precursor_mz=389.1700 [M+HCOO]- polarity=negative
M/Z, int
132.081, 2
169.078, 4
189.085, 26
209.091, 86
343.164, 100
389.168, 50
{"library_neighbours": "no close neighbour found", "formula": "C17H23F3N2O2", "neutral_losses": "CH2O2 (formic acid from the adduct) to 343.164", "groups": "alcohol; urea; benzene ring; trifluoromethyl", "smiles": "O=C(NC1CCC(C(F)(F)F)CC1)NC(CO)Cc1ccccc1", "instrument": "Bruker timsTOF Pro 2", "collision_energy": "20/40/60 eV combined", "ccs": "192.9"}
